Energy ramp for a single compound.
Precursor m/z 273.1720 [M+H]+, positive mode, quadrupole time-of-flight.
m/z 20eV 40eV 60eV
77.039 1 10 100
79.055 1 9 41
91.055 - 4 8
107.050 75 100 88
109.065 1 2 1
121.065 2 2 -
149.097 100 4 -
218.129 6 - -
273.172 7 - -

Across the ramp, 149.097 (C10H13O+) is the base peak at the low end and 77.039 (C6H5+) at the high end.
Formula: C15H20N4O
Smiles: CC(C)Oc1ccccc1CN1CC(n2ccnn2)C1
